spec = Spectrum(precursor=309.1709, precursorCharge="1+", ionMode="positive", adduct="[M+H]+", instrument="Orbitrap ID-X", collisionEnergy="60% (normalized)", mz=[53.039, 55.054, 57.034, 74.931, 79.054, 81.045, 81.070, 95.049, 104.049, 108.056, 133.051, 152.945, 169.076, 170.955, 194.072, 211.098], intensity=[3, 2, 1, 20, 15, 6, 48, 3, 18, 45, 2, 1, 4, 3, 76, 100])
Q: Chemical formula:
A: C18H20N4O
Q: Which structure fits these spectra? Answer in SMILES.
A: c1(-c2nc(NC3CCC(O)CC3)c3cc[nH]c3n2)ccccc1
Q: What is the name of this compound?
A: Derenofylline
